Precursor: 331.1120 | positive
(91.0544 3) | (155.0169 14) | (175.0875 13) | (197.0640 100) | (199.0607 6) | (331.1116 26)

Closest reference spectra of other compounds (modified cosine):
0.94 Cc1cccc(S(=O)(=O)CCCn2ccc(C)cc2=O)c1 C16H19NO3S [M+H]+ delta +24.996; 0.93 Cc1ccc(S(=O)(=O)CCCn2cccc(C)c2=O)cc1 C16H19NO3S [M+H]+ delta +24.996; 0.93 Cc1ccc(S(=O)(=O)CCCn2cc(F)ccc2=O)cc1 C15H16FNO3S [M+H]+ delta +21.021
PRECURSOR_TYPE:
[M+H]+
What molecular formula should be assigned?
C17H18N2O3S
PRECURSOR_FORMULA:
C17H19N2O3S+
Contained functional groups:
sulfone; nitrile; benzene ring; pyridine
Deduced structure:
Cc1ccc(S(=O)(=O)CCCn2ccc(C)c(C#N)c2=O)cc1
MS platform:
Bruker timsTOF Pro 2
CE:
20 eV
Collision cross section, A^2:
176.1
